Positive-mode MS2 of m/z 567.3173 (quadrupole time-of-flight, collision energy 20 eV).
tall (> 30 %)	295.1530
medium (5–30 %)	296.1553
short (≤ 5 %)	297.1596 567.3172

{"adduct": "[2M+Na]+", "formula": "C15H20N4O", "fragments": "295.1530 C15H20N4NaO+", "rdbe": "8"}
